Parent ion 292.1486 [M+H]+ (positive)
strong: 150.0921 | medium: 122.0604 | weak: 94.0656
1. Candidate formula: C15H21N3OS
2. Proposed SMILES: CCc1nc(NC(=O)c2cc(C)n(CC)c2C)sc1C
3. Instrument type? Bruker timsTOF Pro 2
4. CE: 40 eV
5. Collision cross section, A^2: 173.9
